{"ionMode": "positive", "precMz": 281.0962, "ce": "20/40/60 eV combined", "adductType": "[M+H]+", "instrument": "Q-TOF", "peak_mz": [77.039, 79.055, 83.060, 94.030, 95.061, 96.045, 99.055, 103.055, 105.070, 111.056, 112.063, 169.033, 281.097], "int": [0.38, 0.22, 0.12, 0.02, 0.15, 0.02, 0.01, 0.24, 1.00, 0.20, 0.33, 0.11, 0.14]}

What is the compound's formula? C13H16N2O3S. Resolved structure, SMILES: CCc1ccccc1S(=O)(=O)NCCc1cnoc1.
